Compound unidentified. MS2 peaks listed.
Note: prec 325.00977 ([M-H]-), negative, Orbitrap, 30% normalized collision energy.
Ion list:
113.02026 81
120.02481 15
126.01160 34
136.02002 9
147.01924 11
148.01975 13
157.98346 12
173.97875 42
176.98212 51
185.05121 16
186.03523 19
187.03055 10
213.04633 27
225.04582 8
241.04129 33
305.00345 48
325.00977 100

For [M-H]- the neutral molecule weighs 325.00977 + 1.0073 = 326.0170.
Formula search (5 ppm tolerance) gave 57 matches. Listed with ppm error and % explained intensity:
C13H8F2N2O4S -0.7 ppm, 100%
C9H12F5O3PS +1.7 ppm, 85%
C8H9ClF2N6O2S +1.9 ppm, 89%
C6H14ClF2N4O3PS -3.2 ppm, 100%
Parsimony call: C13H8F2N2O4S (-0.7 ppm, RDBE 10) beats C6H14ClF2N4O3PS, which covers the fragments equally but needs more heteroatom kinds.
Main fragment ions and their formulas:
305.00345 C13H6FN2O4S-, loss of hydrogen fluoride (FH)
147.01924 C7H3N2O2-, loss of C6H4F2O2S
113.02026 C6H3F2-, loss of C7H4N2O4S
Result: 2,4-DIFLUORO-N-[3-(FURAN-3-YL)-1,2-OXAZOL-5-YL]BENZENE-1-SULFONAMIDE | C13H8F2N2O4S | O=S(=O)(Nc1cc(-c2ccoc2)no1)c1ccc(F)cc1F
